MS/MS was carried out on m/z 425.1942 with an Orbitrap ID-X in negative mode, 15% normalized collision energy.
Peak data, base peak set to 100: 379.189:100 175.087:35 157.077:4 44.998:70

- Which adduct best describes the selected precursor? [M+HCOO]-
- Molecule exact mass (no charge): 380.1961
- Chemical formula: C20H24N6O2
- What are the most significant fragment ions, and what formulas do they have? 379.189 C20H23N6O2-, 175.087 C10H11N2O-, 157.077 C10H9N2-
- What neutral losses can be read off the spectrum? CH2O2 (formic acid from the adduct) to 379.189
- What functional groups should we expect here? lactam; urea; benzene ring; piperidine; pyrimidine
- What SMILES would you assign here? O=C(Nc1ccccc1N1CCCC1=O)NC1CCCN(c2ncccn2)C1
